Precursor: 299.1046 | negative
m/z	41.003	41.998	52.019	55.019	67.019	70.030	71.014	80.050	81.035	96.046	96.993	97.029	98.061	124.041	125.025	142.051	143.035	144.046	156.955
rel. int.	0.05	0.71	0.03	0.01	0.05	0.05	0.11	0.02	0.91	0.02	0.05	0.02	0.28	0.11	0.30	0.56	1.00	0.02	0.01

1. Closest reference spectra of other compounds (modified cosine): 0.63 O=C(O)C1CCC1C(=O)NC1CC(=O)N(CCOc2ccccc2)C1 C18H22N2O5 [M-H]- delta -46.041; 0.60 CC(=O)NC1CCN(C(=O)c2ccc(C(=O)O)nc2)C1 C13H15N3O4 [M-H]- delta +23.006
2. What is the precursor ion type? [M-H]-
3. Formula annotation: C16H16N2O4
4. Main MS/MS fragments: 142.051 C6H8NO3-; 125.025 C6H5O3-; 124.041 C6H6NO2-; 98.061 C5H8NO-; 81.035 C5H5O-; 71.014 C3H3O2-; 70.030 C3H4NO-; 41.998 CNO-
5. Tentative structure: O=C(O)C1CCC1C(=O)NCc1c[nH]c(=O)c2ccccc12
6. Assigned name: rac-(1R,2R)-2-{[(1-oxo-1,2-dihydroisoquinolin-4-yl)methyl]carbamoyl}cyclobutane-1-carboxylic acid
7. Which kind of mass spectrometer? Orbitrap ID-X
8. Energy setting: NCE 60
